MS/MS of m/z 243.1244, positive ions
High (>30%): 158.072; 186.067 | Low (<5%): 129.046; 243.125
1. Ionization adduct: [M+H]+
2. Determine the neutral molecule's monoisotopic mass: 242.1168
3. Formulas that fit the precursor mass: C13H14N4O (+1.5 ppm), C13H22S2 (+3.4 ppm), C7H16F2N4O3 (-7.9 ppm); 11 CHNOPSFCl formulas within 10 ppm
4. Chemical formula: C13H14N4O
5. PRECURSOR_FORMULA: C13H15N4O+
6. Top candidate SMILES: O=C(CNc1cnc2ccccc2n1)NC1CC1
7. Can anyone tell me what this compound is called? N-cyclopropyl-2-[(quinoxalin-2-yl)amino]acetamide
8. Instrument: Bruker timsTOF Pro 2
9. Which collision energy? 20 eV
10. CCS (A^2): 155.5
